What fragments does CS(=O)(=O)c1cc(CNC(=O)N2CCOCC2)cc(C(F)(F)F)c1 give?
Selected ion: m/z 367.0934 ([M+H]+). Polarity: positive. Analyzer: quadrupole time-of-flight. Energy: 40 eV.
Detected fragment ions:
Abundant (>30%): 88.0763 [C4H10NO+] | Less abundant (5-30%): 237.0195 [C9H8F3O2S+]; 70.0658 [C4H8N+] | Low abundance (<5%): 158.0341 [C8H5F3+]; 114.0555 [C5H8NO2+]; 70.0293 [C3H4NO+]
